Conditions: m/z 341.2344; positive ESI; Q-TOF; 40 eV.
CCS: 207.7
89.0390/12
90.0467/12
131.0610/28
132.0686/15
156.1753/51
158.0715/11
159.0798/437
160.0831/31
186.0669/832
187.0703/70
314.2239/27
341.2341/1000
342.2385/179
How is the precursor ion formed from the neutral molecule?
[M+H]+
Formulas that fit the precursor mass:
C20H28N4O (+2.4 ppm), C12H32N6O3S (+4.3 ppm), C15H34FN2O3P (-5.8 ppm), C17H32N4OS (-7.5 ppm); 20 CHNOPSFCl formulas within 10 ppm
Formula:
C20H28N4O
Fragment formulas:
186.0669 C10H8N3O+; 159.0798 C11H11O+; 156.1753 C10H22N+
Substructures:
amide, benzene ring, piperidine
Putative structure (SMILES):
C1CN(C(=O)Cc2ccc(-n3cnnc3)cc2)CCC1CCC(C)C
Common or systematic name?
1-[4-(3-methylbutyl)piperidin-1-yl]-2-[4-(4H-1,2,4-triazol-4-yl)phenyl]ethan-1-one
